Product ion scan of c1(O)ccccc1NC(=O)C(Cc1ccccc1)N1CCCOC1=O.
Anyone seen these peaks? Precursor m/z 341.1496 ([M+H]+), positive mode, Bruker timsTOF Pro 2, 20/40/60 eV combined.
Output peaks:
small peaks (0-5%): m/z 128.0627; 134.0971; 115.0547; 120.0449; 128.0499; 212.1077; 77.0395
mid-size peaks (5-30%): m/z 160.1127; 105.0704; 130.0656; 295.1081; 91.0547; 117.0580; 204.1028; 118.0649; 103.0546; 178.1236
big peaks (30-100%): m/z 323.1397; 132.0813; 341.1504
